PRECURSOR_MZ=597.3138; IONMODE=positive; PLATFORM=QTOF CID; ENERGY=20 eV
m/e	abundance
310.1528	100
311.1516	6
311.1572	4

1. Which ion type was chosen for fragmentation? [2M+Na]+
2. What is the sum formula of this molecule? C16H21N3O2
3. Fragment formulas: 310.1528 C16H21N3NaO2+
